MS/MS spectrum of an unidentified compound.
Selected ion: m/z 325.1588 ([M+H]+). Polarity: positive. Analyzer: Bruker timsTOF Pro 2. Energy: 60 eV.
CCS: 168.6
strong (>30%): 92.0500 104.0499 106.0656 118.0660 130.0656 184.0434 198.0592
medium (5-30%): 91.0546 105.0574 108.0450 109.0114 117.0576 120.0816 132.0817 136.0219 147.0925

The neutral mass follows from [M+H]+ as 325.1588 - 1.0073 = 324.1515 Da.
Against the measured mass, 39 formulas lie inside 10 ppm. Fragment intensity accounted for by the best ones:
C14H18F2N6O +1.6 ppm, 93%
C16H24N2O3S +2.3 ppm, 100%
C17H17FN6 +5.1 ppm, 90%
C14H21FN6S -5.3 ppm, 69%
C13H20N6O4 -9.5 ppm, 72%
Result: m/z 136.0219 explained (C7H6NS+, C16H24N2O3S); not explained (C14H18F2N6O).
Going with C16H24N2O3S here - most fragments fit it, +2.3 ppm off, RDBE 6.
Fragment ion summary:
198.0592 C9H12NO2S+, loss of C7H13NO
184.0434 C8H10NO2S+, loss of C8H15NO
130.0656 C9H8N+, loss of C7H17NO3S
118.0660 C8H8N+, loss of C8H17NO3S
108.0450 C6H6NO+, loss of C10H19NO2S
106.0656 C7H8N+, loss of C9H17NO3S
105.0574 C7H7N+, loss of C9H18NO3S
104.0499 C7H6N+, loss of C9H19NO3S
92.0500 C6H6N+, loss of C10H19NO3S
It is 1-[4-(2-methanesulfonylphenyl)-1,4-diazepan-1-yl]-2-methylpropan-1-one, C16H24N2O3S; SMILES string CC(C)C(=O)N1CCCN(c2ccccc2S(C)(=O)=O)CC1.
